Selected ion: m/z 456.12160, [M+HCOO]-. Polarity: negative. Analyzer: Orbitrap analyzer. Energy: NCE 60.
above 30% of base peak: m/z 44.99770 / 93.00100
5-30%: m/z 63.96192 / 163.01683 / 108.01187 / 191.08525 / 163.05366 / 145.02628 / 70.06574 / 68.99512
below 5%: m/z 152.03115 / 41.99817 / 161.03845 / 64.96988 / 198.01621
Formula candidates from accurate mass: C16H21F4N3O3S (-1.4 ppm), C11H27FN3O8PS (-1.6 ppm), C17H27Cl2NO6 (+4.5 ppm), C16H27ClNO7P (+4.9 ppm); 90 CHNOPSFCl formulas within 5 ppm. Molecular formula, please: C16H21F4N3O3S. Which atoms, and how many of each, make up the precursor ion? C17H22F4N3O5S-. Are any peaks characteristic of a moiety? 41.99817 = cyanate. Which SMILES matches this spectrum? CCS(=O)(=O)N1CCC(NC(=O)NCc2ccc(F)cc2C(F)(F)F)CC1.
